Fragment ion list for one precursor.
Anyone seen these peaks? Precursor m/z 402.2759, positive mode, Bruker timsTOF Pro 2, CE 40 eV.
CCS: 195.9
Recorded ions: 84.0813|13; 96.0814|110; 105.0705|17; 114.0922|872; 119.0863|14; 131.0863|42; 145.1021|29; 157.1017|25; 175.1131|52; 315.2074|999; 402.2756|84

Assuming [M+H]+, subtracting the adduct gives 402.2759 - 1.0073 = 401.2686 Da for the neutral.
Taking C23H35N3O3 from the 32 candidates at 10 ppm (+1.9 ppm error, RDBE 8).
Fragments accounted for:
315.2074 C19H27N2O2+, loss of morpholine (C4H9NO)
175.1131 C12H15O+, loss of C11H21N3O2
131.0863 C10H11+, loss of C13H25N3O3
114.0922 C6H12NO+, loss of C17H24N2O2
96.0814 C6H10N+, loss of C17H26N2O3
Substructures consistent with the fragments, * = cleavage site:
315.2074 *CCN1CCC(NC(=O)C2(c3ccccc3C)CCOCC2)C1
175.1131 *C1(c2ccccc2C)CCOCC1
114.0922 *CCN1CCOCC1
96.0814 *CCN1CCC(*)C1
We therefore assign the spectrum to C1CN(CCN2CCOCC2)CC1NC(=O)C1(c2ccccc2C)CCOCC1, a compound of formula C23H35N3O3.
